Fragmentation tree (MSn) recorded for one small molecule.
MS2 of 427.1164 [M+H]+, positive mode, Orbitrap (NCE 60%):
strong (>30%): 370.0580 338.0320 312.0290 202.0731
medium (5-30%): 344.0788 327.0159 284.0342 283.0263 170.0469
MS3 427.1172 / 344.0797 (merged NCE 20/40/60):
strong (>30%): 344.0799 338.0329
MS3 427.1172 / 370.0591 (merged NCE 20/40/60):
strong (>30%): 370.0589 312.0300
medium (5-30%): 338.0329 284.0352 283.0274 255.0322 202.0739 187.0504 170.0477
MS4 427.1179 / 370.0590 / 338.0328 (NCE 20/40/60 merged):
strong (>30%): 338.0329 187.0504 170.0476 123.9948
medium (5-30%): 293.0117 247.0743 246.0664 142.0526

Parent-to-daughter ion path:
C21H20ClN4O4+, minus C4H5NO gives C17H15ClN3O3+
C21H20ClN4O4+, minus C3H7N gives C18H13ClN3O4+, minus CH4O gives C17H9ClN3O3+
formula	C21H19ClN4O4
class	Quinoline carboxamides
smiles	COc1cc2nccc(Oc3ccc(NC(=O)NC4CC4)c(Cl)c3)c2cc1C(N)=O
name	Lenvatinib
